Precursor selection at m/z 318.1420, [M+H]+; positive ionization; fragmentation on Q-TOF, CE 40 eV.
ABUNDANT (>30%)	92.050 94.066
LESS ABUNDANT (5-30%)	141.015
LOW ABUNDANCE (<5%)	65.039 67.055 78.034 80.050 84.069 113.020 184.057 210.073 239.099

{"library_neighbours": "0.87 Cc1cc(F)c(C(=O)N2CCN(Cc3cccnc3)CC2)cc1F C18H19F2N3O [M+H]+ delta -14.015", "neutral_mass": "317.1340", "formula": "C17H17F2N3O", "fragments": "141.015 C7H3F2O+; 94.066 C6H8N+; 92.050 C6H6N+", "rdbe": "10", "smiles": "O=C(c1cccc(F)c1F)N1CCN(Cc2cccnc2)CC1"}
